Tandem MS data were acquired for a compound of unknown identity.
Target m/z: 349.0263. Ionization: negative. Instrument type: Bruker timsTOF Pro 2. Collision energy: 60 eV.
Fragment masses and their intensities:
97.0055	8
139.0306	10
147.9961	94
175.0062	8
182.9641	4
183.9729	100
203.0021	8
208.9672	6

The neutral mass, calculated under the [M-H]- assumption, is 349.0263 + 1.0073 = 350.0336 Da.
At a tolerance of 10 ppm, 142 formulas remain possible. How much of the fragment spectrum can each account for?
C14H12ClN4O3P +0.1 ppm, 100%
C15H12Cl2N4O2 -0.4 ppm, 100%
C11H15N2O7PS -0.5 ppm, 100%
C10H11FN4O7S +0.9 ppm, 100%
C9H9F2N6O5P -1.2 ppm, 100%
Candidate C15H12Cl2N4O2 preferred (-0.4 ppm, RDBE 11); candidates such as C14H12ClN4O3P achieve the same coverage only with more heteroatom kinds.
Fragment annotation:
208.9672 C9H3Cl2N2-, loss of C6H8N2O2
203.0021 C10H4ClN2O-, loss of C5H7ClN2O
183.9729 C8H4Cl2N-, loss of C7H7N3O2
182.9641 C8H3Cl2N-, loss of C7H8N3O2
175.0062 C9H4ClN2-, loss of C6H7ClN2O2
147.9961 C8H3ClN-, loss of C7H8ClN3O2
Answer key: 3,5-dichloro-N-[(3-cyclopropyl-1,2,4-oxadiazol-5-yl)methyl]-1H-indole-2-carboxamide (C15H12Cl2N4O2); SMILES O=C(NCc1nc(C2CC2)no1)c1[nH]c2ccc(Cl)cc2c1Cl
